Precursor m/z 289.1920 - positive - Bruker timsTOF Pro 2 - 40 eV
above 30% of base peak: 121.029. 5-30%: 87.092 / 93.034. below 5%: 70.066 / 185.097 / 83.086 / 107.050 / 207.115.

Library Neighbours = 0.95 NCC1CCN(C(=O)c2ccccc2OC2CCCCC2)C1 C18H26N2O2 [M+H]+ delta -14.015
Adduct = [M+H]+
Candidate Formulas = C15H29O3P (-2.5 ppm), C17H24N2O2 (+3.3 ppm), C12H24F4N2O (+7.8 ppm); 11 CHNOPSFCl formulas within 10 ppm
Formula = C17H24N2O2
Precursor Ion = C17H25N2O2+
Fragments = 121.029 C7H5O2+; 93.034 C6H5O+; 87.092 C4H11N2+
Smiles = NC1CCN(C(=O)c2ccccc2OC2CCCCC2)C1
Name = 1-[2-(cyclohexyloxy)benzoyl]pyrrolidin-3-amine
